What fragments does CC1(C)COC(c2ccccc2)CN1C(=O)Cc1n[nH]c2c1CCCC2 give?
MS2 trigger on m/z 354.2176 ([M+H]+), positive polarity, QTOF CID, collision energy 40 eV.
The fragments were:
MAJOR, over 30%: 135.092 [C8H11N2+] 163.087 [C9H11N2O+] | MODERATE, 5 to 30%: 120.081 [C8H10N+] 237.140 265.135 [C17H17N2O+] | MINOR, up to 5%: 107.061 [C6H7N2+] 192.139 [C12H18NO+] 264.150 [C17H18N3+]
Collision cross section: 188.7
